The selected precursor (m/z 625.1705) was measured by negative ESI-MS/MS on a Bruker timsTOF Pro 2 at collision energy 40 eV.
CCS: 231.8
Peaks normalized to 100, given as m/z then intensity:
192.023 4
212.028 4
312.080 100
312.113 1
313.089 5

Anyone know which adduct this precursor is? [2M-H]-
Precursor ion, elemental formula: C30H33Cl2F2N2O6-
Fragment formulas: 312.080 C15H16ClFNO3-; 212.028 C10H8ClFNO-
What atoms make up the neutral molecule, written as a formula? C15H17ClFNO3
Anyone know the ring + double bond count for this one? 7
Moieties: carboxylic acid; amide; benzene ring; aryl fluoride; aryl chloride
Proposed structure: C1C(C(=O)NCC(C)(C)C(=O)O)C1c1c(F)cccc1Cl
